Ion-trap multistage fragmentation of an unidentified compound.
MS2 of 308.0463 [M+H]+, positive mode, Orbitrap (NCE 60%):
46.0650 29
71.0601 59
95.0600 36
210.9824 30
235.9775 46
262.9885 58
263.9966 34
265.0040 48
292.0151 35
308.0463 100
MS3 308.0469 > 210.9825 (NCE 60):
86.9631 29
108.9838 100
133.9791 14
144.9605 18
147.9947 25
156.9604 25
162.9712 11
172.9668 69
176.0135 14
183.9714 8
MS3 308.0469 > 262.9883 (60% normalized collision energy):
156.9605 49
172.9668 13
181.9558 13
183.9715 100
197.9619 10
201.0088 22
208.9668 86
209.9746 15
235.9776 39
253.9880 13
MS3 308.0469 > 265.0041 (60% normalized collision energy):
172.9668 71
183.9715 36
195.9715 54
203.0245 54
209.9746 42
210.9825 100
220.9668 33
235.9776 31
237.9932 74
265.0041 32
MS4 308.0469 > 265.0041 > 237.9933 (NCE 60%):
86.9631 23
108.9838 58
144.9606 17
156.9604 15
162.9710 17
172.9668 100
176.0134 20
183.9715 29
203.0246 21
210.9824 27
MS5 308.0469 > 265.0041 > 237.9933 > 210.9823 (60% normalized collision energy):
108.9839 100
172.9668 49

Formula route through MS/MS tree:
C13H12Cl2N5+ -(C2H7N)-> C11H5Cl2N4+
C13H12Cl2N5+ -(C2H5N)-> C11H7Cl2N4+ -(CHN)-> C10H6Cl2N3+ -(CHN)-> C9H5Cl2N2+
Question: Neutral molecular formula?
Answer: C13H11Cl2N5
Question: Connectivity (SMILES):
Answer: CN(C)c1ncnc2c1cnn2-c1ccc(Cl)c(Cl)c1
